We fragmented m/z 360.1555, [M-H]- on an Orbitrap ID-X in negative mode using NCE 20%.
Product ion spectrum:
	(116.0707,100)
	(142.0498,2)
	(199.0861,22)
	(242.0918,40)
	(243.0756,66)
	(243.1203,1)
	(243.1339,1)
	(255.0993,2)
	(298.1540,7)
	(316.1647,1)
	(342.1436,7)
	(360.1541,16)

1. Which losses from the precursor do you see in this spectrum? H2O (water) to 342.1436
2. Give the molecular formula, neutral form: C18H23N3O5
3. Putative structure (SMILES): CC(C)C(NC(=O)C(C(C)C)n1c(=O)[nH]c2ccccc2c1=O)C(=O)O
4. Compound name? (S)-2-((S)-2-(2,4-dioxo-1,2-dihydroquinazolin-3(4H)-yl)-3-methylbutanamido)-3-methylbutanoic acid
